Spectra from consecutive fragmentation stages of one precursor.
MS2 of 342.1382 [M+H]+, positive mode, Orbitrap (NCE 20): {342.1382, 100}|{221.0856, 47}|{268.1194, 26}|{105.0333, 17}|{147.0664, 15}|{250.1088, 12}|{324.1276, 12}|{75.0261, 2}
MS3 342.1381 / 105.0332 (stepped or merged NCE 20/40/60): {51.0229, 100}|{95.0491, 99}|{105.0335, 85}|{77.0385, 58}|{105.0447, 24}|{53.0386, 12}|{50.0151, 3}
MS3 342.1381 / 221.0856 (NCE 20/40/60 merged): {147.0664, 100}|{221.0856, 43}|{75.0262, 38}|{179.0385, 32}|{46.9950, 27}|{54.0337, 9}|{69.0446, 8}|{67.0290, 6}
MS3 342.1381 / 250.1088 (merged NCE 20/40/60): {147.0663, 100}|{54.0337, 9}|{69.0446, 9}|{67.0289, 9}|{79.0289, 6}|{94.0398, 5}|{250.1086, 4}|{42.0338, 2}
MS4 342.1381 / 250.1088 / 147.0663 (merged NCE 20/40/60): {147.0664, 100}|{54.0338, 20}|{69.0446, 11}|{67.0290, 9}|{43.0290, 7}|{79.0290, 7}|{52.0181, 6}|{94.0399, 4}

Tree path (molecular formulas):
C17H20N5OS+, minus C10H15N5S gives C7H5O+
C17H20N5OS+, minus C7H7NO gives C10H13N4S+
C17H20N5OS+, minus C3H8OS gives C14H12N5+, minus C7H5N gives C7H7N4+
formula	C17H19N5OS
smiles	CC(C)Sc1ccc2nnc(CCNC(=O)c3ccccc3)n2n1
